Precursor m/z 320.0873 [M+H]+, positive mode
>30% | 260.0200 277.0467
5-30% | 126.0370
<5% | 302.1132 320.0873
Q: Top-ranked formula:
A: C15H17N3OS2
Q: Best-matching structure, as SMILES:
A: Cc1ccsc1C1NC(=O)c2c(sc3c2CCN(C)C3)N1
Q: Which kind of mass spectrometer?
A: Orbitrap ID-X
Q: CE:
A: NCE 20%
